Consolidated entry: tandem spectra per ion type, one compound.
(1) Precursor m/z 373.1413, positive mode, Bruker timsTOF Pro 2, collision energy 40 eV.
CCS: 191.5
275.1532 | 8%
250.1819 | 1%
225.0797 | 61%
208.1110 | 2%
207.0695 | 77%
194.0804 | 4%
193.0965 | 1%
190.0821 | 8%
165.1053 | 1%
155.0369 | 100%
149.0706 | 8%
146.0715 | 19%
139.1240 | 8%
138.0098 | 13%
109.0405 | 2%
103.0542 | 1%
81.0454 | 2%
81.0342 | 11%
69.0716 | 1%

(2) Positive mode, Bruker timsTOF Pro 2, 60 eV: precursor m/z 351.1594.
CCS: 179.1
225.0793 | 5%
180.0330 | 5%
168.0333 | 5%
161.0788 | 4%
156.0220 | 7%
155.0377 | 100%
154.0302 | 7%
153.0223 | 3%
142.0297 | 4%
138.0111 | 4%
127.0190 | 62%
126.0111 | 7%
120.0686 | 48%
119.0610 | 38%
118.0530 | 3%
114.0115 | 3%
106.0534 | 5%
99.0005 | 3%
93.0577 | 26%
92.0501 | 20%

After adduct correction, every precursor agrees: 350.1521 from 373.1413 as [M+Na]+; 350.1521 from 351.1594 as [M+H]+.
Formula: C17H23ClN4O2
Identify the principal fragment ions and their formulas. from the [M+Na]+ precursor, 225.0797 C11H14ClN2O+; 207.0695 C11H12ClN2+; 155.0369 C7H8ClN2+; 149.0706 C8H9N2O+; 138.0098 C7H5ClN+
Proposed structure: CCCC(=O)Nc1ccc(Cl)c(NCc2noc(C(C)(C)C)n2)c1
Give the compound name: N-(3-{[(5-tert-butyl-1,2,4-oxadiazol-3-yl)methyl]amino}-4-chlorophenyl)butanamide
